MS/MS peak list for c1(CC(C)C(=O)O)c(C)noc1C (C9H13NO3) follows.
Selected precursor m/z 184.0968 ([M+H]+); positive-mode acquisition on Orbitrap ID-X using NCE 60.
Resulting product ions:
strong (>30%): 43.018 [C2H3O+]
medium (5-30%): 41.038 [C3H5+] 42.034 44.049 68.049 [C4H6N+] 79.054 80.049 [C5H6N+] 81.057 [C5H7N+] 82.065 [C5H8N+] 86.060 95.049 [C6H7O+] 96.080 [C6H10N+]
